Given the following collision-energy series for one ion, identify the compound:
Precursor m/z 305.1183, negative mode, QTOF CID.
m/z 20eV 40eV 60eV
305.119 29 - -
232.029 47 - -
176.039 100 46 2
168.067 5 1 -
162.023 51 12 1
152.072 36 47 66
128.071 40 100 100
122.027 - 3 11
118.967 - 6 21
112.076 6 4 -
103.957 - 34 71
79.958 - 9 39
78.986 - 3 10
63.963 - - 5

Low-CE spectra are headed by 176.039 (C6H10NO3S-); high-CE spectra are headed by 128.071 (C6H10NO2-).
Question: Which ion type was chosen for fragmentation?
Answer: [M-H]-
Question: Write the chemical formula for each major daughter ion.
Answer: 232.029 C8H10NO5S-; 176.039 C6H10NO3S-; 162.023 C5H8NO3S-; 152.072 C8H10NO2-; 128.071 C6H10NO2-; 122.027 C3H8NO2S-; 118.967 C2HNO3S-; 103.957 C2O3S-
Question: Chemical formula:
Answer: C12H22N2O5S
Question: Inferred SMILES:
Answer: C(=O)(O)C1(C)CCN(C(=O)CS(=O)(=O)N(CC)CC)C1
